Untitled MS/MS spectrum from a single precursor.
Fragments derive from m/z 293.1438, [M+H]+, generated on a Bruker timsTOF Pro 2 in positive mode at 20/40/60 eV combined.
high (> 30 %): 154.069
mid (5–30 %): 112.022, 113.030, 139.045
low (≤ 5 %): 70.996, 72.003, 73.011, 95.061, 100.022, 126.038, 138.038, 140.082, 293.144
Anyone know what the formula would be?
C14H20N4OS
What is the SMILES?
CCC(C)(NC(=O)C(C)n1cccn1)c1nc(C)cs1
